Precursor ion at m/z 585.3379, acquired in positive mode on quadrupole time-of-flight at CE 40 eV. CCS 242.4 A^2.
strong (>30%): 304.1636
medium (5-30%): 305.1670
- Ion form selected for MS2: [2M+Na]+
- What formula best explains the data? C14H23N3O3
- Major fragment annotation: 304.1636 C14H23N3NaO3+
